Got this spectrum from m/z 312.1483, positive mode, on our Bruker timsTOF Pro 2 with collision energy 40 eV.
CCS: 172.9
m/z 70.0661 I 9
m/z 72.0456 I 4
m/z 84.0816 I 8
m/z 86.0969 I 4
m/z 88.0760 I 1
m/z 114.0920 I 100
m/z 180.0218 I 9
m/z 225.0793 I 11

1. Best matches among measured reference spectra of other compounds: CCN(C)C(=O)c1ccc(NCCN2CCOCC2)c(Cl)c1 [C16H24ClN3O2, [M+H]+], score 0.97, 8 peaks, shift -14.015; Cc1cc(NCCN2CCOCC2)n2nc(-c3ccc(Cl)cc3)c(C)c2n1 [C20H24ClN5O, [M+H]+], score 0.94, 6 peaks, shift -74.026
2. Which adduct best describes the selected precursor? [M+H]+
3. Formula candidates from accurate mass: C10H19F2N5O4 (+1.6 ppm), C15H22ClN3O2 (+3.1 ppm), C9H21N5O7 (-9.9 ppm); 30 CHNOPSFCl formulas within 10 ppm
4. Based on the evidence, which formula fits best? C15H22ClN3O2
5. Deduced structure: CN(C)C(=O)c1ccc(NCCN2CCOCC2)c(Cl)c1
6. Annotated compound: 3-chloro-N,N-dimethyl-4-{[2-(morpholin-4-yl)ethyl]amino}benzamide
